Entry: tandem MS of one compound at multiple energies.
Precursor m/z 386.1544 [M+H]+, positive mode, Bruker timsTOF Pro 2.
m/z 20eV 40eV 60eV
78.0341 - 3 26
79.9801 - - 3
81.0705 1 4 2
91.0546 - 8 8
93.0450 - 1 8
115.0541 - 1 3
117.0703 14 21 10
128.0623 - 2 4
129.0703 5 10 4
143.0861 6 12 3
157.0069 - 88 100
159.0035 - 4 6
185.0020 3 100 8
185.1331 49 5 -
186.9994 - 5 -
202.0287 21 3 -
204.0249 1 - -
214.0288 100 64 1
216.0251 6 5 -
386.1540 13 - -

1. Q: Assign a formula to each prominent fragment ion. 185.1331 C14H17+, 185.0020 C6H5N2O3S+, 157.0069 C5H5N2O2S+, 143.0861 C11H11+, 117.0703 C9H9+, 78.0341 C5H4N+
2. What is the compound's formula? C20H23N3O3S
3. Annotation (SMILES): NS(=O)(=O)c1ccc(C(=O)N2CC3(CCCCC3)C2c2ccccc2)nc1
